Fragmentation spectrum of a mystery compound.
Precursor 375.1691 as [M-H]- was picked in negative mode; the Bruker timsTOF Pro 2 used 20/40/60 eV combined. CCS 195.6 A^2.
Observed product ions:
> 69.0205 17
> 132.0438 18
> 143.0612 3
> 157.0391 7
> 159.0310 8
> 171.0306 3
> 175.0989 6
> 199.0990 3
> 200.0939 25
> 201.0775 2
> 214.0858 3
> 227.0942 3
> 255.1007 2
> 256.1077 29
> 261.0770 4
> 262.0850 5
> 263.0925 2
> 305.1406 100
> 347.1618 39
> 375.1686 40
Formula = C19H20N8O
Smiles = CC(C)n1ncc2cc(NC(=O)C(Cc3ccccc3)n3cnnn3)cnc21
